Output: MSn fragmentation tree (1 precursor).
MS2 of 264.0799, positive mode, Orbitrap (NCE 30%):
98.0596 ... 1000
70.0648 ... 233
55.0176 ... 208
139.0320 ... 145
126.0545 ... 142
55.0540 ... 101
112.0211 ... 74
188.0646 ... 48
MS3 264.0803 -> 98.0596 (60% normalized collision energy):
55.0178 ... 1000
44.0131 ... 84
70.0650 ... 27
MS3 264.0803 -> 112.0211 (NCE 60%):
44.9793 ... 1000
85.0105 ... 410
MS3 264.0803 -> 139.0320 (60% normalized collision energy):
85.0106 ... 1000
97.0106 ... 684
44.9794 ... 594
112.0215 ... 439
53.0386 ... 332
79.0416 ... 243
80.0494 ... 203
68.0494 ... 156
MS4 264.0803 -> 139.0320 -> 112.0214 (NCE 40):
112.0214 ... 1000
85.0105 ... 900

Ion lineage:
C12H14N3O2S+ -(C7H6N2OS)-> C5H8NO+
C12H14N3O2S+ -(C6H7NO2)-> C6H7N2S+ -(CHN)-> C5H6NS+
Ionization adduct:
[M+H]+
Q: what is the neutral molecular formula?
C12H13N3O2S
Propose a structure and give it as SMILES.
Cc1ccsc1-c1noc(C2CCC(=O)NC2)n1
